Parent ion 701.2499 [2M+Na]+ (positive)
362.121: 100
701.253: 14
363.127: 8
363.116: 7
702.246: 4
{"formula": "C15H16F3N5O", "precursor_ion": "C30H32F6N10NaO2+", "instrument": "Bruker timsTOF Pro 2", "collision_energy": "20 eV", "ccs": "293.4"}
